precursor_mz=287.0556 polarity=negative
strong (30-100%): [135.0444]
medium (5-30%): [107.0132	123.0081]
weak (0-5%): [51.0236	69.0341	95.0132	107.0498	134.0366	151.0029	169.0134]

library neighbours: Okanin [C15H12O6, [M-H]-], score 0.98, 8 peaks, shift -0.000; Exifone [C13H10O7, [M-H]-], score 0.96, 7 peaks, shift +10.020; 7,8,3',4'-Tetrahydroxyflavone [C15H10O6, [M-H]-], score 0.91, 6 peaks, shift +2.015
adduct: [M-H]-
formula: C15H12O6
rdbe: 10
np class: Shikimates and Phenylpropanoids; Flavonoids
name: Isookanin
smiles: Oc1ccc(C2CC(=O)c3ccc(O)c(O)c3O2)cc1O
instrument: Orbitrap ID-X
collision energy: NCE 60
